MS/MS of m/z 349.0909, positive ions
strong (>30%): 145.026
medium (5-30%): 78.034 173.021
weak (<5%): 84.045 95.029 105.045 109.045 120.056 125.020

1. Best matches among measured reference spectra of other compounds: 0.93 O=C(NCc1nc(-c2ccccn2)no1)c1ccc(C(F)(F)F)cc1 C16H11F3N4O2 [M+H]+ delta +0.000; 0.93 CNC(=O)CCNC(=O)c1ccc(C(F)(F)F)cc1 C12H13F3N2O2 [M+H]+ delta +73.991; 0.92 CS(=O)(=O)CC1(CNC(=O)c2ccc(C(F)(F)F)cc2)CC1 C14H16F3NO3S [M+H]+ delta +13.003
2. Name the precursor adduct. [M+H]+
3. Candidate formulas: C16H11F3N4O2 (+0.6 ppm), C14H17FO9 (-5.9 ppm), C8H12F4N6O5 (+8.9 ppm); 113 CHNOPSFCl formulas within 10 ppm
4. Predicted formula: C16H11F3N4O2
5. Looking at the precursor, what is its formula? C16H12F3N4O2+
6. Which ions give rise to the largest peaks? 173.021 C8H4F3O+, 145.026 C7H4F3+, 78.034 C5H4N+
7. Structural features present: amide; benzene ring; pyridine; trifluoromethyl
8. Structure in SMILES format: O=C(NCc1nc(-c2ccccn2)no1)c1cccc(C(F)(F)F)c1
9. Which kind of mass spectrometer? Bruker timsTOF Pro 2
10. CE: 60 eV
11. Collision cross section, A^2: 183.8
